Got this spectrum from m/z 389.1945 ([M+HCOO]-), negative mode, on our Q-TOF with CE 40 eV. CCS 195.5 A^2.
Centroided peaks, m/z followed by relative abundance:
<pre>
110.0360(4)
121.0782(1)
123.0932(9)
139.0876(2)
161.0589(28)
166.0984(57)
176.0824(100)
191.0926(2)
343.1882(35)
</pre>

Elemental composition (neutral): C17H24N6O2. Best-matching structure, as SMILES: C1C(=O)N(C)C(c2ccnn2C)C1NC(=O)c1cnn(C(C)(C)C)c1.
